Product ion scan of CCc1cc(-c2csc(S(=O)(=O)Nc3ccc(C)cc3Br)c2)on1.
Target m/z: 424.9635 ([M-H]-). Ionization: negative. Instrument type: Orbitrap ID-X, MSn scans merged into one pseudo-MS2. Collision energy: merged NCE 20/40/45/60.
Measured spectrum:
> 30 %: 78.9187 / 178.0330 / 424.9639 / 120.9991 | 5–30 %: 182.9684 / 65.9984 / 176.0174 / 150.0016
